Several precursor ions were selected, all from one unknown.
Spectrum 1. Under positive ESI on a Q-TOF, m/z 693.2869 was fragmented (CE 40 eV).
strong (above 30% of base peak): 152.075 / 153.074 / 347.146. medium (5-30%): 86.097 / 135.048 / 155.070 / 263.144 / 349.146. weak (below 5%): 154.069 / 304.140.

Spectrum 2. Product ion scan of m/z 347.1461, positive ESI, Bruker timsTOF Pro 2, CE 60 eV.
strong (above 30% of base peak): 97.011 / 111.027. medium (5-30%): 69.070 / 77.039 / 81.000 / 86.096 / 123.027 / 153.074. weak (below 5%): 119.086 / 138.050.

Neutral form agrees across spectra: 346.1398 from 693.2869 as [2M+H]+; 346.1388 from 347.1461 as [M+H]+.
Question: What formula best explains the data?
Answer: C15H26N2O3S2
Question: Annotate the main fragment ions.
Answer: from the [2M+H]+ precursor, 153.074 C9H13S+, 152.075 C5H14NO2S+, 135.048 C5H11O2S+, 86.097 C5H12N+
Question: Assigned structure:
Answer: O=S(C)(=O)CCC(C)NC(=O)NC(c1cccs1)C(C)(C)C
Question: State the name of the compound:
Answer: 1-[2,2-dimethyl-1-(thiophen-2-yl)propyl]-3-(4-methanesulfonylbutan-2-yl)urea
